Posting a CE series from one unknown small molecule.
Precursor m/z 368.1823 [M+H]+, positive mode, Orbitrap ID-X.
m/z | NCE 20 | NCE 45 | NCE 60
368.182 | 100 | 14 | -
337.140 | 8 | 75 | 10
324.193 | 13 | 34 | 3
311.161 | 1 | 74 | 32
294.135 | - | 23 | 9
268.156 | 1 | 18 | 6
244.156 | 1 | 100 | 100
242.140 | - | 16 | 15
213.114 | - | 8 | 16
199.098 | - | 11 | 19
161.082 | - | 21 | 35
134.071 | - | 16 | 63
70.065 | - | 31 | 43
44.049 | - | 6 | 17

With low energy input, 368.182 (C18H22N7O2+) is the prominent product ion; with high energy input, 244.156 (C13H18N5+) is.
{"fragments": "337.140 C17H17N6O2+; 324.193 C17H22N7+; 244.156 C13H18N5+; 242.140 C13H16N5+; 213.114 C12H13N4+; 199.098 C11H11N4+; 161.082 C8H9N4+; 134.071 C7H8N3+", "formula": "C18H21N7O2", "smiles": "Cc1cc2c(N3CC4CN(c5cc(=O)n(C)c(=O)[nH]5)CC4C3)nccn2n1"}
